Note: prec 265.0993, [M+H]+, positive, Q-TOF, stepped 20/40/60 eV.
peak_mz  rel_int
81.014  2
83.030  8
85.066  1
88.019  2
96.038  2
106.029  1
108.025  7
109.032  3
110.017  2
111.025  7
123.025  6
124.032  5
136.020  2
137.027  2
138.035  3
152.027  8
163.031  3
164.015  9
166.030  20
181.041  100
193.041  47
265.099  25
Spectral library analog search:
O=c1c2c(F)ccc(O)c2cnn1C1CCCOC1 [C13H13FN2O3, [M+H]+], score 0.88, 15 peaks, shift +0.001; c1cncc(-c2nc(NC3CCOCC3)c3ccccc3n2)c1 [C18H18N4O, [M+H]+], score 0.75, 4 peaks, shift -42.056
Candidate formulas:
C13H13FN2O3 (+3.8 ppm), C10H18Cl2N4 (+4.4 ppm), C9H12N8S (+5.5 ppm), C9H17F4O2P (+6.8 ppm), C8H11F3N6O (-9.9 ppm); 25 CHNOPSFCl formulas within 10 ppm
Provide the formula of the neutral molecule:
C13H13FN2O3
Precursor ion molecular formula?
C13H14FN2O3+
Q: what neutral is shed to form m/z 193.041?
C4H8O
Number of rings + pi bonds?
8
Enter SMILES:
O=c1c2c(F)ccc(O)c2cnn1C1CCOCC1
